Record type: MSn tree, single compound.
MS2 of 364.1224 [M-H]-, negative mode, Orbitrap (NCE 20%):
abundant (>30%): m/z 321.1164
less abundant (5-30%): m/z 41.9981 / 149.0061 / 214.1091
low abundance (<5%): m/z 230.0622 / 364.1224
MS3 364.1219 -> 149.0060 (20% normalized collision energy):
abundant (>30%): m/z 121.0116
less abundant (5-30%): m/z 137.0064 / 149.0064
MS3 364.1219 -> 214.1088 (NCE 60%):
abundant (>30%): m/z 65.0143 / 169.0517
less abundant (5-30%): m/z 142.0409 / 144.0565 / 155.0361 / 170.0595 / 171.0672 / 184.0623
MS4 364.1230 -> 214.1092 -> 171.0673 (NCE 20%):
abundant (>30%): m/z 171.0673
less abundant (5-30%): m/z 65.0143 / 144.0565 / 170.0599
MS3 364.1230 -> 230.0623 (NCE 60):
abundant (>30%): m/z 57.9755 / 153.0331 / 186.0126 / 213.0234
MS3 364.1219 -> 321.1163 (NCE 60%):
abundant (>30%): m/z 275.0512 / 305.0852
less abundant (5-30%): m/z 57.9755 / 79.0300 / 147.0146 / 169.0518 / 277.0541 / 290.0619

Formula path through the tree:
C19H18N5OS- -(C11H13N5)-> C8H5OS-
C19H18N5OS- -(CHNO)-> C18H17N4S-
Formula	C19H19N5OS
Smiles	CCc1c(C#N)c(SC(C(N)=O)c2ccccc2)nc(N(C)C)c1C#N
